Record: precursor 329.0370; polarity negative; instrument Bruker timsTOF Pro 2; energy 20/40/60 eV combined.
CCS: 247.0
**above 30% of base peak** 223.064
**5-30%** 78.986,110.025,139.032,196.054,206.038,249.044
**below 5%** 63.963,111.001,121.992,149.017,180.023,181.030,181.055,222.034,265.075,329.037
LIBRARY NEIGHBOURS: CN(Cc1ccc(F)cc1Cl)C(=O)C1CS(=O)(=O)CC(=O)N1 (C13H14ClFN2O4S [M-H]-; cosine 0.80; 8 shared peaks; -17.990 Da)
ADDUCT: [M-H]-
FORMULA: C13H15ClN2O4S
FRAGMENTS: 223.064 C11H12ClN2O-; 206.038 C11H9ClNO-; 196.054 C10H11ClNO-; 110.025 C5H4NO2-; 78.986 CH3O2S-
GROUPS: amide, lactam, sulfone, benzene ring, aryl chloride
SMILES: C1(C(=O)N(C)Cc2ccc(Cl)cc2)CS(=O)(=O)CC(=O)N1
